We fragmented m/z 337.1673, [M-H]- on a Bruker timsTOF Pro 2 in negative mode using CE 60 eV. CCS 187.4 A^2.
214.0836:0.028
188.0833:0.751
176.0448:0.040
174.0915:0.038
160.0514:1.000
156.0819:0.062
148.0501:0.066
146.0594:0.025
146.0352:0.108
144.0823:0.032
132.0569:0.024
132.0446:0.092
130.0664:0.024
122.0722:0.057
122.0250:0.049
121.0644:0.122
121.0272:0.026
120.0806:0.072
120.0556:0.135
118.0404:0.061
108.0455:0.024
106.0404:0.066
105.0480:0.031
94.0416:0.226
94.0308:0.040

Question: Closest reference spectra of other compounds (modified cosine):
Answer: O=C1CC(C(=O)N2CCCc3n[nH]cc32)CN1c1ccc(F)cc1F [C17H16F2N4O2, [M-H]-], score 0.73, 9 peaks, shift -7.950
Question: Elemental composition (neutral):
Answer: C19H22N4O2
Question: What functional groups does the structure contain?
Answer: amide, lactam, benzene ring, pyrazole
Question: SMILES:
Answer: CCc1ccccc1N1CC(C(=O)N2CCCc3n[nH]cc32)CC1=O
